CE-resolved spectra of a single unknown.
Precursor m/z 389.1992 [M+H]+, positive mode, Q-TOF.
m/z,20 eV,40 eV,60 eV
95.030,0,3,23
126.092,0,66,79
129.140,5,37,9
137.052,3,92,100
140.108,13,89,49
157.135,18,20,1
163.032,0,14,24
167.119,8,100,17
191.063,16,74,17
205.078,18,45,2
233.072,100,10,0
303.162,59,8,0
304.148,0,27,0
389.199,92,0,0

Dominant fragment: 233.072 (C12H10FN2O2+) at low energy, 137.052 (C7H6FN2+) at high energy.
Predicted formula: C20H25FN4O3. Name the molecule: 1-ethyl-4-{4-[3-(4-fluorophenyl)-1,2,4-oxadiazol-5-yl]butanoyl}-3,3-dimethylpiperazin-2-one. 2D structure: CCN1CCN(C(=O)CCCc2nc(-c3ccc(F)cc3)no2)C(C)(C)C1=O.
